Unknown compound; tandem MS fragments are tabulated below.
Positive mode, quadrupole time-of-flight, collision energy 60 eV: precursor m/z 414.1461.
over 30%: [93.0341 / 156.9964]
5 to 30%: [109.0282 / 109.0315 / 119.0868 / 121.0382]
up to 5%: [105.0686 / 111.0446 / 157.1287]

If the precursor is [M+Na]+, then M = 414.1461 - 22.9892 = 391.1569 Da.
Entry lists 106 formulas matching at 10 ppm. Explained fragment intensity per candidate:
C17H19F2N7O2 +0.1 ppm, 99%
C19H25N3O4S +0.8 ppm, 99%
C12H25N9O2S2 -1.0 ppm, 99%
C14H20F3N7O3 -2.8 ppm, 99%
Both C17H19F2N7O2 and C19H25N3O4S rationalize the MS/MS pattern to the same extent, and the correct formula is C19H25N3O4S (+0.8 ppm, RDBE 9).
MS2 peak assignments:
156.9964 C6H5O3S+, loss of C13H20N3NaO
121.0382 C4H6N2NaO+, loss of C15H19NO3S
119.0868 C9H11+, loss of C10H14N3NaO4S
93.0341 C6H5O+, loss of C13H20N3NaO3S
Portions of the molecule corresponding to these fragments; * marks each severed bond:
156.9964 *Oc1ccc(S(*)(=O)=O)cc1
93.0341 *Oc1ccc(*)cc1
Pretty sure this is CC(C)Oc1ccc(S(=O)(=O)NC2(c3noc(C4CC4)n3)CCCC2)cc1 - formula checks out as C19H25N3O4S.
